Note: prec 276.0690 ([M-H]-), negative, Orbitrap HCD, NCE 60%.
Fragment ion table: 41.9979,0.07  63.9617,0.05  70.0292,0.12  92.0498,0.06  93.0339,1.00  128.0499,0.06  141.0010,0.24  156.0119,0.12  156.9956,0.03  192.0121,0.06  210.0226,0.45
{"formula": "C14H15NO3S", "smiles": "O=C(NS(=O)(=O)c1ccccc1)C1CC2C=CC1C2"}
